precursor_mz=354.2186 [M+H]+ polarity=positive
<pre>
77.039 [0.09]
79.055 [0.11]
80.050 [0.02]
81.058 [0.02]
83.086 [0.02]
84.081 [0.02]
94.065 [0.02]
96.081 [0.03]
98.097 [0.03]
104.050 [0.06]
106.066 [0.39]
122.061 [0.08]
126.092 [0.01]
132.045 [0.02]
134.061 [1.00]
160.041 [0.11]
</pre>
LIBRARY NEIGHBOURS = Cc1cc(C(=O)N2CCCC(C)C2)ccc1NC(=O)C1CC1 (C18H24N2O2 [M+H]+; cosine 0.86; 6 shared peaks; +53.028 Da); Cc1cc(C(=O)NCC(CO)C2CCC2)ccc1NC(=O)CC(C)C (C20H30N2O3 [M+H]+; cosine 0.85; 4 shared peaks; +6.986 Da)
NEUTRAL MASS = 353.2103
FORMULA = C21H27N3O2
DIAGNOSTIC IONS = 84.081 = tetrahydropyridinium (piperidine type); 77.039 = phenyl
SMILES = c1c(C(=O)N2CCCC(C)C2)ccc(NC(=O)c2[nH]c(C)cc2C)c1C
INSTRUMENT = Bruker timsTOF Pro 2
COLLISION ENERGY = 60 eV
CCS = 195.9
